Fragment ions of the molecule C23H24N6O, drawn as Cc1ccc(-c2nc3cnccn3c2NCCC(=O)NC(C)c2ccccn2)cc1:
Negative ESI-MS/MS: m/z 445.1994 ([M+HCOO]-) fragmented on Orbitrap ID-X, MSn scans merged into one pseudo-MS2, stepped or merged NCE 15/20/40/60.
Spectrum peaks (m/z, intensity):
399.193/39,223.099/24,163.087/100,148.064/3,147.056/3,92.050/2,44.998/16
